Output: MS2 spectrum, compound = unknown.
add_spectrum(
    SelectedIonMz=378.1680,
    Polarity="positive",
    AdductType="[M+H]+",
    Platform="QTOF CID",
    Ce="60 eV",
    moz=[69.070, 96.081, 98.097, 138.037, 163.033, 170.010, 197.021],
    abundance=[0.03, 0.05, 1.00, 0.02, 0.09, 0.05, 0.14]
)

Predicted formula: C19H27N3OS2
Give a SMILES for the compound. Cc1sc2ncnc(SCC3CCN(C(=O)C(C)(C)C)CC3)c2c1C
